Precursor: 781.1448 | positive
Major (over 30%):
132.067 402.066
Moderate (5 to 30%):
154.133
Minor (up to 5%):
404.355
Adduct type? [2M+Na]+. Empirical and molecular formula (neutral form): C15H17N5O3S2. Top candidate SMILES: N(c1nc(-c2cccc(OC)c2)ns1)S(=O)(=O)c1cn(C(C)C)cn1. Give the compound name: N-[3-(3-methoxyphenyl)-1,2,4-thiadiazol-5-yl]-1-(propan-2-yl)-1H-imidazole-4-sulfonamide. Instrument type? Bruker timsTOF Pro 2. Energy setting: 60 eV. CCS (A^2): 273.8.
